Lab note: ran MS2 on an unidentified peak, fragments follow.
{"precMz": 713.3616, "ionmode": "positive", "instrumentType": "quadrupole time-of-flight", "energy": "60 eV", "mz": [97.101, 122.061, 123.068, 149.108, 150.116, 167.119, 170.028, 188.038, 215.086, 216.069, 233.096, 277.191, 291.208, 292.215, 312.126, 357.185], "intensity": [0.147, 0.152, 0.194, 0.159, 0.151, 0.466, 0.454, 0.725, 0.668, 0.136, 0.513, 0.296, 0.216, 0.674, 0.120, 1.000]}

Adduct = [2M+H]+
Neutral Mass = 356.1770
Precursor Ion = C34H57N4O8S2+
Fragments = 291.208 C17H27N2O2+, 277.191 C16H25N2O2+, 188.038 C7H10NO3S+, 170.028 C7H8NO2S+, 167.119 C9H15N2O+, 150.116 C9H14N2+, 149.108 C9H13N2+, 122.061 C7H8NO+
Formula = C17H28N2O4S
Rdbe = 5
Groups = amide, sulfone
Smiles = CN(C)C(=O)C1CCS(=O)(=O)C12CN(C(=O)CC1CC(C)(C)C1)C2
